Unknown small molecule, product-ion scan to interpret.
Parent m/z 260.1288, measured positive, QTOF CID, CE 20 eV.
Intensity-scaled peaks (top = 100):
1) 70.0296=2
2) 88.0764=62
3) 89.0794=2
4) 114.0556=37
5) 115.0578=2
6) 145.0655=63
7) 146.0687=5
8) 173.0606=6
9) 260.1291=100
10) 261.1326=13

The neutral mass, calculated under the [M+H]+ assumption, is 260.1288 - 1.0073 = 259.1215 Da.
Candidate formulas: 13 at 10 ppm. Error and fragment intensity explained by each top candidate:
C6H19FN5O3P +2.2 ppm, 68%
C15H17NO3 +2.6 ppm, 88%
C9H18N5O2P +6.6 ppm, 88%
C8H14FN7O2 +8.6 ppm, 88%
Equal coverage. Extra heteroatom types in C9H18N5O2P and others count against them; C15H17NO3 stands (+2.6 ppm, RDBE 8).
Candidate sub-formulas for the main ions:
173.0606 C11H9O2+, loss of morpholine (C4H9NO)
145.0655 C10H9O+, loss of C5H9NO2
114.0556 C5H8NO2+, loss of C10H10O
88.0764 C4H10NO+, loss of C11H8O2
Bond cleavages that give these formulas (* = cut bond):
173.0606 *C(=O)Cc1coc2cc(C)ccc12
145.0655 *Cc1coc2cc(C)ccc12
114.0556 *C(=O)N1CCOCC1
88.0764 *N1CCOCC1
What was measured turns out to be Cc1ccc2c(CC(=O)N3CCOCC3)coc2c1, i.e. C15H17NO3.
